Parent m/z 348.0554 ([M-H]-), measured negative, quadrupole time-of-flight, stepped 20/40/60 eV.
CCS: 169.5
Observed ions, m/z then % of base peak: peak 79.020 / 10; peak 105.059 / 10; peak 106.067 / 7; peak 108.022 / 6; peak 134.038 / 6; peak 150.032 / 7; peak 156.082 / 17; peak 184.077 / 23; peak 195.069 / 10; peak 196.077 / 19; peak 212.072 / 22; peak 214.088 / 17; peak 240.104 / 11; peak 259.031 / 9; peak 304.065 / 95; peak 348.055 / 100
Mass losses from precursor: CO2 (carbon dioxide) to 304.065. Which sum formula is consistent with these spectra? C16H15NO6S. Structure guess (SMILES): Cc1cccc(NS(=O)(=O)c2cccc3c2OCCO3)c1C(=O)O.
